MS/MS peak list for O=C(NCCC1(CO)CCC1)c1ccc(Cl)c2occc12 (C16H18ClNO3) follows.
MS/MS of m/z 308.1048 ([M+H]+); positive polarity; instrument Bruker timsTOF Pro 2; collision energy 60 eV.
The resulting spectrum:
72.985 0.03
95.086 0.03 [C7H11+]
96.984 0.04
123.000 1.00 [C7H4Cl+]
125.016 0.08 [C7H6Cl+]
150.995 0.69 [C8H4ClO+]
178.990 0.23 [C9H4ClO2+]
Collision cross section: 248.6
